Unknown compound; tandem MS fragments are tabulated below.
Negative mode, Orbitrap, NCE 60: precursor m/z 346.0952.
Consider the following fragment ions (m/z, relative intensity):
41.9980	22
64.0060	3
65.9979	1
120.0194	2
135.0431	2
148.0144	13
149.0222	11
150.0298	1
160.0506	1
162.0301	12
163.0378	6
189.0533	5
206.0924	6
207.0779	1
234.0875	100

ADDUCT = [M-H]-
FORMULA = C17H18ClN3O3
SMILES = O=C1NC2=C(C(=O)N(CC3CCCO3)C2)C(c2ccccc2Cl)N1
